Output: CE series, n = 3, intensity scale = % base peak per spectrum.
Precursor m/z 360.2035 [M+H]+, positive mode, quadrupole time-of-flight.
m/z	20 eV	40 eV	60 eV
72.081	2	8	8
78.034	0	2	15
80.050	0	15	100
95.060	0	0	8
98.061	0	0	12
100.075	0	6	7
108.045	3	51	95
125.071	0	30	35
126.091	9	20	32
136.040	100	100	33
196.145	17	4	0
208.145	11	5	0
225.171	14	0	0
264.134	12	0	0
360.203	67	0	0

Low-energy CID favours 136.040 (C7H6NO2+), whereas high-energy CID favours 80.050 (C5H6N+).
1. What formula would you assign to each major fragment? 264.134 C13H18N3O3+; 225.171 C11H21N4O+; 208.145 C11H18N3O+; 196.145 C10H18N3O+; 136.040 C7H6NO2+; 126.091 C7H12NO+; 125.071 C6H9N2O+; 108.045 C6H6NO+
2. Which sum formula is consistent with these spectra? C18H25N5O3
3. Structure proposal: CCN1CCOC(CNC(=O)Cn2ccccc2=O)C1c1ccnn1C
